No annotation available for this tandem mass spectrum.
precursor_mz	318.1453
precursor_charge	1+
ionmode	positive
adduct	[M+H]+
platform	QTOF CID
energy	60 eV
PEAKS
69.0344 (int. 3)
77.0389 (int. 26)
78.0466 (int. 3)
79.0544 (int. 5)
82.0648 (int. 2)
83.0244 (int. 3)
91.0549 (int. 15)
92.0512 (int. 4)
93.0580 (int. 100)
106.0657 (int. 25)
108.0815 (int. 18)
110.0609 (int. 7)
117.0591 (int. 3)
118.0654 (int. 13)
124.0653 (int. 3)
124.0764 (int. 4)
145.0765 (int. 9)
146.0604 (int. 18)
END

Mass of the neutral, [M+H]+ basis: 318.1453 - 1.0073 = 317.1380 Da
42 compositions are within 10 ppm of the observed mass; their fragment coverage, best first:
C9H19N9O2S -0.7 ppm, 100%
C16H19N3O4 +1.5 ppm, 100%
C10H20N7O3P +4.7 ppm, 100%
C9H16FN9O3 +6.3 ppm, 100%
C14H16FN7O -6.3 ppm, 100%
Parsimony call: C16H19N3O4 (+1.5 ppm, RDBE 9) beats C9H19N9O2S, which covers the fragments equally but needs more heteroatom kinds.
Diagnostic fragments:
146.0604 C9H8NO+, loss of C7H12N2O3
118.0654 C8H8N+, loss of C8H12N2O4
108.0815 C7H10N+, loss of C9H10N2O4
106.0657 C7H8N+, loss of C9H12N2O4
93.0580 C6H7N+, loss of C10H13N2O4
91.0549 C7H7+, loss of C9H13N3O4
77.0389 C6H5+, loss of C10H15N3O4; phenyl
Observed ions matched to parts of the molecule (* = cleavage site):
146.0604 *CC(=O)N(C)c1ccccc1
108.0815 *N(C)c1ccccc1
106.0657 *N(C)c1ccccc1
93.0580 *N(*)c1ccccc1
Result: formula C16H19N3O4, SMILES COC(=O)CC(C)c1nc(CC(=O)N(C)c2ccccc2)no1
